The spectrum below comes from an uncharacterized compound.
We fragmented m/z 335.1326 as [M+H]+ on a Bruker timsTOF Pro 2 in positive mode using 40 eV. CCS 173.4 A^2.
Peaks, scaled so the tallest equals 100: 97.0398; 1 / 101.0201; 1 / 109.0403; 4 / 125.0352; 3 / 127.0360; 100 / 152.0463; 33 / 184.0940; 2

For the [M+H]+ case the neutral comes to 335.1326 - 1.0073 = 334.1253 Da.
Candidates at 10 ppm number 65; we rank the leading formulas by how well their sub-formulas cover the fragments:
C13H17F3N4O3 +0.1 ppm, 100%
C11H14N10O3 +0.9 ppm, 100%
C16H16F2N4O2 +3.6 ppm, 100%
C10H18N6O7 +4.9 ppm, 100%
Product-ion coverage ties C16H16F2N4O2 with C11H14N10O3; formula assigned as C16H16F2N4O2 (+3.6 ppm, RDBE 10).
How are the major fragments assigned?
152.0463 C6H6N3O2+, loss of C10H11F2N
127.0360 C7H5F2+, loss of C9H12N4O2
Each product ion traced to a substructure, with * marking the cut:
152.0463 *C(=O)Nc1nccn(C)c1=O
127.0360 *Cc1c(F)cccc1F
We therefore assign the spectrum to Cn1ccnc(NC(=O)N(Cc2c(F)cccc2F)C2CC2)c1=O, a compound of formula C16H16F2N4O2.
